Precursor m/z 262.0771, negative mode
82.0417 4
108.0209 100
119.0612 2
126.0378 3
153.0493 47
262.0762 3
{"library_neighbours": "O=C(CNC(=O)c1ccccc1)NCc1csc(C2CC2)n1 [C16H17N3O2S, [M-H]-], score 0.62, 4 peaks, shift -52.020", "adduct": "[M-H]-", "candidate_formulas": "C11H13N5OS (+1.1 ppm), C16H10FN3 (-5.7 ppm), C5H16Cl2FN7 (+5.9 ppm), C10H17NO5S (+6.2 ppm), C13H14ClN3O (+7.0 ppm); 19 CHNOPSFCl formulas within 10 ppm", "formula": "C11H13N5OS", "precursor_ion": "C11H12N5OS-", "groups": "urea, pyrazole, thiazole", "name": "3-(1H-pyrazol-5-yl)-1-(4,5,6,7-tetrahydro-1,3-benzothiazol-2-yl)urea", "smiles": "c1(NC(=O)Nc2nc3c(s2)CCCC3)ccn[nH]1", "instrument": "Bruker timsTOF Pro 2", "collision_energy": "20/40/60 eV combined", "ccs": "160.5"}
